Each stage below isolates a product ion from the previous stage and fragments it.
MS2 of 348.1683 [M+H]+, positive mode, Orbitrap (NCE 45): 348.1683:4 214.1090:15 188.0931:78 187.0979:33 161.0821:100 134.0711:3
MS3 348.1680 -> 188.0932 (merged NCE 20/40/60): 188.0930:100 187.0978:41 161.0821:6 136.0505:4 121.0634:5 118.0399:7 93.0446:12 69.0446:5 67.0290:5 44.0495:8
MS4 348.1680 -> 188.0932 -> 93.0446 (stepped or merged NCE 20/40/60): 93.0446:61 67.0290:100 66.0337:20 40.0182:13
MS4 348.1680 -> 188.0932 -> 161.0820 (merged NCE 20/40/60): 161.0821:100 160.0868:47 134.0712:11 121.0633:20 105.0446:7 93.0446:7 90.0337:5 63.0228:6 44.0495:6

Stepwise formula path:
C17H18N9+ -(C8H8N4)-> C9H10N5+ -(CHN)-> C8H9N4+
FORMULA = C17H17N9
SMILES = c1cnn(-c2cc(N3CCN(c4nccn5nccc45)CC3)ncn2)c1
